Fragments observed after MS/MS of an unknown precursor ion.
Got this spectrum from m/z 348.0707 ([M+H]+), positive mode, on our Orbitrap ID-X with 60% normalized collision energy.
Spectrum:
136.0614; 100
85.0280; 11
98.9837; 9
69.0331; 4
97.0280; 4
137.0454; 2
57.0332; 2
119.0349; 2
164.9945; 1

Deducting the [M+H]+ adduct from the precursor gives 348.0707 - 1.0073 = 347.0634 Da.
Accurate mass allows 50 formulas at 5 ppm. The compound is C10H14N5O7P (+1.0 ppm, 7 rings plus double bonds).
Product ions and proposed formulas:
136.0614 C5H6N5+, loss of C5H9O7P; protonated adenine
98.9837 H4O4P+, loss of C10H11N5O3
97.0280 C5H5O2+, loss of C5H10N5O5P
85.0280 C4H5O2+, loss of C6H10N5O5P
69.0331 C4H5O+, loss of C6H10N5O6P
The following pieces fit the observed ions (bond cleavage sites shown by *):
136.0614 *n1cnc2c(N)ncnc21
98.9837 *OP(=O)(O)O
Which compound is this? 3'-Adenylic acid, C10H14N5O7P, SMILES n1cnc(N)c2ncn(C3OC(CO)C(OP(=O)(O)O)C3O)c12.
Natural-product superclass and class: Carbohydrates > Nucleosides
Taxa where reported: Homo sapiens, Escherichia coli
